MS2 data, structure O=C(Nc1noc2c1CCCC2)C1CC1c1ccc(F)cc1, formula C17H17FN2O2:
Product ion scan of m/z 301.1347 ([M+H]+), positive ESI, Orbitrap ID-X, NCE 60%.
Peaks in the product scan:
# strong (> 30 %)
173.0507 / 163.0551 / 135.0601 / 115.0539 / 84.0804
# medium (5–30 %)
145.0446 / 139.0863 / 133.0444 / 125.0382 / 122.0596 / 111.0913 / 109.0445 / 94.0648 / 84.0679 / 69.0696 / 67.0539 / 55.0176
# weak (≤ 5 %)
112.0753 / 95.0487 / 79.0538
